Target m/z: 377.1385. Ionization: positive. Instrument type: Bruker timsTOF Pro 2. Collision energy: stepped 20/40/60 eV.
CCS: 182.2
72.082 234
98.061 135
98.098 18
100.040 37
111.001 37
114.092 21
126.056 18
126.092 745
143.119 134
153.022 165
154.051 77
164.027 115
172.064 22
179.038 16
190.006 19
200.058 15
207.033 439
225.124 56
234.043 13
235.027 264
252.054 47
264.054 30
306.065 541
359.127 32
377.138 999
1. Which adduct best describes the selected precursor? [M+H]+
2. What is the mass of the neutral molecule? 376.1302
3. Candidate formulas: C18H21ClN4O3 (+2.7 ppm), C11H23F3N6OS2 (-3.9 ppm), C18H24Cl2F2N2 (+7.3 ppm); 128 CHNOPSFCl formulas within 10 ppm
4. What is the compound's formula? C18H21ClN4O3
5. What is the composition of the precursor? C18H22ClN4O3+
6. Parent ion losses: C4H9N (pyrrolidine) to 306.065
7. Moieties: amide; benzene ring; pyrrolidine; aryl chloride
8. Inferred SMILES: O=C(CCc1nc(-c2ccc(Cl)cc2)no1)NCCC(=O)N1CCCC1
